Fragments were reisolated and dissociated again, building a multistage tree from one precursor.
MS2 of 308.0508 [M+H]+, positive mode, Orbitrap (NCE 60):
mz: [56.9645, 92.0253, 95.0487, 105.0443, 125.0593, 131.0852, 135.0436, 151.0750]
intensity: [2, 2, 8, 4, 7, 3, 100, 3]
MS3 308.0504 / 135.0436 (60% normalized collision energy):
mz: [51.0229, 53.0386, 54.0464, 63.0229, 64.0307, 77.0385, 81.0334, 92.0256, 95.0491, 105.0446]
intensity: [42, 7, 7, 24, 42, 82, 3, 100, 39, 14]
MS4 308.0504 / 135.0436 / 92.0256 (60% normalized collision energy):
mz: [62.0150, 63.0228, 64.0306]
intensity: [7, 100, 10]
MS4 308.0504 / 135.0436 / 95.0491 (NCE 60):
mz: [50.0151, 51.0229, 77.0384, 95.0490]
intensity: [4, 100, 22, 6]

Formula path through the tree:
C15H15ClNO2S+, minus C7H8ClNS gives C8H7O2+, minus C2H3O gives C6H4O+
C15H15ClNO2S+, minus C7H8ClNS gives C8H7O2+, minus C2O gives C6H7O+
Formula: C15H14ClNO2S
Smiles: c1cc(OC)ccc1C(=O)N1CCc2sc(Cl)cc2C1
